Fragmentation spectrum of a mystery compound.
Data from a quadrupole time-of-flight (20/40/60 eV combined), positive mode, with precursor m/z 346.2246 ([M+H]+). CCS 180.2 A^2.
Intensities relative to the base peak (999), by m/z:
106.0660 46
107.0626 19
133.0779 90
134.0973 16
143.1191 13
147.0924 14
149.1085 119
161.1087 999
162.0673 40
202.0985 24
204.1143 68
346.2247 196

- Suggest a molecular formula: C18H27N5O2
- Any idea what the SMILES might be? C1CCN(c2ccc(CNC(=O)NC3CCN(C(C)=O)CC3)cn2)C1
